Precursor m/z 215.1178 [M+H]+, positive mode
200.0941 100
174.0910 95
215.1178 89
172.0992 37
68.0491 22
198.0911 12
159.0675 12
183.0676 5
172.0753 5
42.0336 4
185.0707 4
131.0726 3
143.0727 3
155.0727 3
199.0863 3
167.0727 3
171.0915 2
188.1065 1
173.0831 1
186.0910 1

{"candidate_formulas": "C13H14N2O (-0.4 ppm), C5H16ClFN6 (-1.8 ppm)", "formula": "C13H14N2O", "fragments": "200.0941 C12H12N2O+; 198.0911 C13H12NO+; 183.0676 C12H9NO+; 174.0910 C11H12NO+; 172.0992 C11H12N2+; 172.0753 C11H10NO+; 159.0675 C10H9NO+; 68.0491 C4H6N+", "neutral_losses": "CH3 (a methyl radical) to 200.0941, H3N (ammonia) to 198.0911, C2H3N (acetonitrile) to 174.0910", "class": "Harmala alkaloids", "np_class": "Alkaloids > Tryptophan alkaloids", "smiles": "COc1ccc2c3c([nH]c2c1)C(C)=NCC3", "name": "harmaline", "instrument": "Orbitrap ID-X", "collision_energy": "45% (normalized)"}
